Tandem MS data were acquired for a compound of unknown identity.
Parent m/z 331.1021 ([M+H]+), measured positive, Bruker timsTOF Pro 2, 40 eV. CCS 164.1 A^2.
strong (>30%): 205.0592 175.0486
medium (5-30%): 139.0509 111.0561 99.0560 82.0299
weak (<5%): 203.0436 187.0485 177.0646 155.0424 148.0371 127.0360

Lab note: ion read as [M+H]+, so M = 331.1021 - 1.0073 = 330.0948 Da.
Taking C13H13F3N4O3 from the 75 candidates at 10 ppm (+2.6 ppm error, RDBE 8).
Interpreting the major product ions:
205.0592 C8H8F3N2O+, loss of C5H6N2O2
187.0485 C8H6F3N2+, loss of C5H8N2O3
175.0486 C7H6F3N2+, loss of C6H8N2O3
99.0560 C4H7N2O+, loss of C9H7F3N2O2
Fragment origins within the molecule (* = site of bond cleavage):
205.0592 *Cn1nc(C(F)(F)F)c2c1CCOC2
99.0560 *N(C)c1ccon1
Candidate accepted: CN(C(=O)Cn1nc(C(F)(F)F)c2c1CCOC2)c1ccon1, C13H13F3N4O3.
